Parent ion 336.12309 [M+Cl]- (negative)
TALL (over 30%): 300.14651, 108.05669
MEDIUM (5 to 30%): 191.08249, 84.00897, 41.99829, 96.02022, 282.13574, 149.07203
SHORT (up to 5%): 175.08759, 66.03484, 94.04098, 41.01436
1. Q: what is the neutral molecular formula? C15H19N5O2
2. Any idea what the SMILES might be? c1(C(=O)NCC2CCC(c3ncn[nH]3)O2)ccncc1CC
3. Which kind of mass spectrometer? Orbitrap ID-X, MSn scans merged into one pseudo-MS2
4. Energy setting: NCE 15/20/40/60 merged
